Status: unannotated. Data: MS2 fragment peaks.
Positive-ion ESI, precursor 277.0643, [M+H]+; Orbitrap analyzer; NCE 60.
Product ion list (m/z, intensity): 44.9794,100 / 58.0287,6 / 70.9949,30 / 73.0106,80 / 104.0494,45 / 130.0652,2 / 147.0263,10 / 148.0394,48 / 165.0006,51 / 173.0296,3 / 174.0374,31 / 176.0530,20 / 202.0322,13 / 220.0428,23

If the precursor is [M+H]+, then M = 277.0643 - 1.0073 = 276.0570 Da.
There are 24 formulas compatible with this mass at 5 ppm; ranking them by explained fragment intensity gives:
C13H12N2O3S +0.6 ppm, 100%
C7H13N6O2PS +4.3 ppm, 100%
C10H13FN2O4S -3.6 ppm, 85%
Result: C13H12N2O3S (+0.6 ppm, RDBE 9). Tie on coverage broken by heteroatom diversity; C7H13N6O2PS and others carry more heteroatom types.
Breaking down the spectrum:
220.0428 C11H10NO2S+, loss of C2H3NO
202.0322 C11H8NOS+, loss of C2H5NO2
176.0530 C10H10NS+, loss of C3H3NO3
174.0374 C10H8NS+, loss of C3H5NO3
58.0287 C2H4NO+, loss of C11H9NO2S
Assigned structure CNC(=O)c1sc(-c2cccc(C(=O)O)c2)nc1C; molecular formula C13H12N2O3S.
